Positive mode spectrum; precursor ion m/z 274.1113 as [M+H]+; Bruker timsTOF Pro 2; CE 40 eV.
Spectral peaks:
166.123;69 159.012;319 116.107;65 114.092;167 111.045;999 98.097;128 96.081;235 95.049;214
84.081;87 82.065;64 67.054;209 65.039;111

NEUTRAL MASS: 273.1035
PRECURSOR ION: C12H20NO4S+
FRAGMENTS: 159.012 C6H7O3S+; 114.092 C6H12NO+; 96.081 C6H10N+; 95.049 C6H7O+; 67.054 C5H7+
FORMULA: C12H19NO4S
RDBE: 4
GROUPS: alcohol, sulfonamide, pyrrolidine, furan
SMILES: Cc1cc(S(=O)(=O)N2CC(C)C(CO)C2)c(C)o1
NAME: [(3S,4S)-1-[(2,5-dimethylfuran-3-yl)sulfonyl]-4-methylpyrrolidin-3-yl]methanol
